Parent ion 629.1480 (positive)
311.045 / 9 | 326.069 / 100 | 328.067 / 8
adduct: [2M+Na]+
neutral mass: 303.0790
formula: C13H13N5O2S
precursor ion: C26H26N10NaO4S2+
rdbe: 10
instrument: Bruker timsTOF Pro 2
collision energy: stepped 20/40/60 eV
ccs: 225.8
